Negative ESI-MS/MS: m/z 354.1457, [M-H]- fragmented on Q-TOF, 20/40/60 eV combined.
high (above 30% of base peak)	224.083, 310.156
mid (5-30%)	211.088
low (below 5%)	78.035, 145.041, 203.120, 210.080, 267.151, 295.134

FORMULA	C19H21N3O4
SMILES	CN(C(=O)c1ccncc1)c1ccc(CNC(=O)C(C)(C)C(=O)O)cc1
